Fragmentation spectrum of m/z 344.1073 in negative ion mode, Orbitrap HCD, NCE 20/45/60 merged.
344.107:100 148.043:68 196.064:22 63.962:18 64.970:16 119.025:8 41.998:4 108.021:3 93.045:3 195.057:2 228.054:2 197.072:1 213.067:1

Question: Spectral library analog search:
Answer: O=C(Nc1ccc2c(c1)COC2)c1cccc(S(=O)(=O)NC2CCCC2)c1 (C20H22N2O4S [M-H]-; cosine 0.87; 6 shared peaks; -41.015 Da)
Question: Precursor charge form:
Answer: [M-H]-
Question: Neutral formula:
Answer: C17H19N3O3S
Question: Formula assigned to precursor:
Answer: C17H18N3O3S-
Question: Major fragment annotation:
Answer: 196.064 C12H8N2O-, 148.043 C5H10NO2S-, 119.025 C6H3N2O-, 64.970 HO2S-, 63.962 O2S-
Question: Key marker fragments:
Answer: 41.998 = cyanate
Question: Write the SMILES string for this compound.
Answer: O=C(Nc1cccnc1)c1cccc(S(=O)(=O)N2CCCCC2)c1
